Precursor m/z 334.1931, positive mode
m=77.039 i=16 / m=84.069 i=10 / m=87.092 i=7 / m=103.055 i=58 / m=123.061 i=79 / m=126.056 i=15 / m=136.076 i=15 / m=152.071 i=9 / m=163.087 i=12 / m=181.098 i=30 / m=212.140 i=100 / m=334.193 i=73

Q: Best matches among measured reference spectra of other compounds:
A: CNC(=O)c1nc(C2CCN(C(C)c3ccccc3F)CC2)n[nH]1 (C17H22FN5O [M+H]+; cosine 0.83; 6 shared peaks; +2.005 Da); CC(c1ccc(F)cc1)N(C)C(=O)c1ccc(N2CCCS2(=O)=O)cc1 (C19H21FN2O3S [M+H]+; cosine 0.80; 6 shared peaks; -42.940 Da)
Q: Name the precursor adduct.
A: [M+H]+
Q: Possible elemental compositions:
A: C13H27F4N3S (-1.1 ppm), C18H24FN3O2 (+1.7 ppm), C15H25F2N3O3 (-1.7 ppm), C12H26F3N3O4 (-5.2 ppm), C15H25F6N (-9.9 ppm); 27 CHNOPSFCl formulas within 10 ppm
Q: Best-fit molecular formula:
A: C18H24FN3O2
Q: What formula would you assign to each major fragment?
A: 212.140 C10H18N3O2+, 181.098 C9H13N2O2+, 123.061 C8H8F+
Q: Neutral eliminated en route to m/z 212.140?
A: C8H7F
Q: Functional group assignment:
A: amide, tertiary amine, benzene ring, piperazine, aryl fluoride
Q: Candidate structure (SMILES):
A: CNC(=O)C1(C(=O)N2CCN(C(C)c3cccc(F)c3)CC2)CC1
Q: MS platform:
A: Bruker timsTOF Pro 2
Q: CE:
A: 20/40/60 eV combined
Q: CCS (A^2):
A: 176.3
